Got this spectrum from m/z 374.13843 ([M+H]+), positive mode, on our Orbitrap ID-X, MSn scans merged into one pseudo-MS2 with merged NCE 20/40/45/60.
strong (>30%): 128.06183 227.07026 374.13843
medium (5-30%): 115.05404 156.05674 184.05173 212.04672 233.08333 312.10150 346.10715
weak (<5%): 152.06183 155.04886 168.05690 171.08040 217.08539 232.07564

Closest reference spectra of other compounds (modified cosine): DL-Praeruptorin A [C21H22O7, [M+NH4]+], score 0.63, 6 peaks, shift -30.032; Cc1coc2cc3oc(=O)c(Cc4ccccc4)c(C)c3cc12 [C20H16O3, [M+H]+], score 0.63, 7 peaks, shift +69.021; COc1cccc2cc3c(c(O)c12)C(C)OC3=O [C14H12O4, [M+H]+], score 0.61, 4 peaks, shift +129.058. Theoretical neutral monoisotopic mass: 373.1314. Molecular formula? C23H19NO4. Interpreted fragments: 346.10715 C21H16NO4+, 312.10150 C21H14NO2+, 233.08333 C16H11NO+, 232.07564 C16H10NO+, 227.07026 C14H11O3+, 212.04672 C13H8O3+, 184.05173 C12H8O2+, 156.05674 C11H8O+. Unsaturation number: 15. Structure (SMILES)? CCc1ccccc1N1C(=O)c2ccc(Oc3ccccc3OC)cc2C1=O.
